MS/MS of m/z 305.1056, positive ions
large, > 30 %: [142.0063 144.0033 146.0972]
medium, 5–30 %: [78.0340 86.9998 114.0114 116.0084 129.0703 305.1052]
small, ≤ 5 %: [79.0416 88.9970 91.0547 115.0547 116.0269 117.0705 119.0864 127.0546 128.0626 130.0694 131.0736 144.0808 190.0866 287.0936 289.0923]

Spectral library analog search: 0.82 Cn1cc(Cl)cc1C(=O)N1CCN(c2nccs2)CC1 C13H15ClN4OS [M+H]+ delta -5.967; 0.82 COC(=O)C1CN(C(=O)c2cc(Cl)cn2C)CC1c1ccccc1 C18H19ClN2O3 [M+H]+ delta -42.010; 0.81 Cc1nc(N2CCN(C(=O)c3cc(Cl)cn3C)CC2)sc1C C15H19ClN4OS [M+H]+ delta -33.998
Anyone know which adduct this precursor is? [M+H]+
Which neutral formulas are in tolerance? C16H17ClN2O2 (+1.5 ppm), C14H13F5N2 (-5.1 ppm), C14H21FO2S2 (+5.3 ppm); 55 CHNOPSFCl formulas within 10 ppm
Which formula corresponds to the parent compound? C16H17ClN2O2
Product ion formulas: 146.0972 C10H12N+, 142.0063 C6H5ClNO+, 129.0703 C10H9+, 114.0114 C5H5ClN+, 78.0340 C5H4N+
Note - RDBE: 9
What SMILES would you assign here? Cn1cc(Cl)cc1C(=O)N1CCc2ccccc2C1CO
Instrument: Bruker timsTOF Pro 2
Which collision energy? 20/40/60 eV combined
Collision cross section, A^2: 169.7
